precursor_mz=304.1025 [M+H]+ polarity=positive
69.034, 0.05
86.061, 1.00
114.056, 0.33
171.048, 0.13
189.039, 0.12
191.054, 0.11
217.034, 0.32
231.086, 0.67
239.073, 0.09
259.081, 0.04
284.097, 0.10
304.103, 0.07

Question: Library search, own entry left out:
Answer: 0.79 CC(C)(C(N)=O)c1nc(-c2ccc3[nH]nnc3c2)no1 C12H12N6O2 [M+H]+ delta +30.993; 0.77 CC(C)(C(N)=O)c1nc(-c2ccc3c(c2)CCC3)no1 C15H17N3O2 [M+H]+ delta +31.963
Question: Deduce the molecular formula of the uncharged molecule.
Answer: C11H12F3N5O2
Question: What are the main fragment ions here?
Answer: 231.086 C9H10F3N4+, 217.034 C7H4F3N4O+, 86.061 C4H8NO+
Question: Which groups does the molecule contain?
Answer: amide; pyrazole; trifluoromethyl
Question: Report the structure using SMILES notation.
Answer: Cn1cc(-c2noc(C(C)(C)C(N)=O)n2)c(C(F)(F)F)n1
Question: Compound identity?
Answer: 2-methyl-2-{3-[1-methyl-3-(trifluoromethyl)-1H-pyrazol-4-yl]-1,2,4-oxadiazol-5-yl}propanamide
Question: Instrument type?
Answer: Bruker timsTOF Pro 2
Question: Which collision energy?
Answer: stepped 20/40/60 eV
Question: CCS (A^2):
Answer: 160.8
